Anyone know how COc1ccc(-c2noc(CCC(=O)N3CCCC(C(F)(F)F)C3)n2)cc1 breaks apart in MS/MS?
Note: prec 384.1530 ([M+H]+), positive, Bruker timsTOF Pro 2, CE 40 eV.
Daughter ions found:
97.045: 2
117.052: 6
137.058: 6
152.069: 6
154.085: 10
180.064: 24
208.095: 57
236.090: 100
CCS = 187.2
